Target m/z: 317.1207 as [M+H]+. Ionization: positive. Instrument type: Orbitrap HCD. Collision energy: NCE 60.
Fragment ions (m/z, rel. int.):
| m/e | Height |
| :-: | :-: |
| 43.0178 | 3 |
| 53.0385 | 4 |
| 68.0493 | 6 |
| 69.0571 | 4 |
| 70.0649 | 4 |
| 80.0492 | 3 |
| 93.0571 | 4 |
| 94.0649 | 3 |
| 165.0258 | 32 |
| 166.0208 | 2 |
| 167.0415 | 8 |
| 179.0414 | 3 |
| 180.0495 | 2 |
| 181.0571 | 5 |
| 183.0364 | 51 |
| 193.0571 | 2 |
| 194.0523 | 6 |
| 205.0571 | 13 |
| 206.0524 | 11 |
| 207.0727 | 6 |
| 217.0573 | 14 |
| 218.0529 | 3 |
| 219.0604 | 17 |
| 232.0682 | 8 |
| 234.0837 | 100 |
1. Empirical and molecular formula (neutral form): C16H14F2N4O
2. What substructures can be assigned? aniline nitrogen; benzene ring; pyrrolidine; aryl fluoride
3. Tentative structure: c1c(F)c(F)cc2ncc(N3CCCC3c3cc(C)on3)nc12
